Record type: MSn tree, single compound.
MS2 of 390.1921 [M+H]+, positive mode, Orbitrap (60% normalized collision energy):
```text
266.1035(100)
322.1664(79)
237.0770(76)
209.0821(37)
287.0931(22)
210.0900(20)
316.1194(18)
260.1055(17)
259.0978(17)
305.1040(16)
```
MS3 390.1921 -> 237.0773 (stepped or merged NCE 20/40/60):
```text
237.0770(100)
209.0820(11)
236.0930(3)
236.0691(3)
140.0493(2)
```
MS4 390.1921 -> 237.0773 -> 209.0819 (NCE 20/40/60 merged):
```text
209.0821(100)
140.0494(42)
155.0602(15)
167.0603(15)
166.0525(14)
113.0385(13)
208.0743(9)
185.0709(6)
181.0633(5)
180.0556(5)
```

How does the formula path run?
C22H24N5O2+ -(C9H15NO)-> C13H9N4O+ -(CO)-> C12H9N4+
Formula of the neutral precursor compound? C22H23N5O2. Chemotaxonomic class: Organoheterocyclic compounds > Pyridines and derivatives > Phenylpyridines. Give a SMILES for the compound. CC1(C)CN(C(=O)c2ccc(-c3cccc4nc(NC(=O)C5CC5)nn34)cc2)C1. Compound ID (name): Solcitinib.
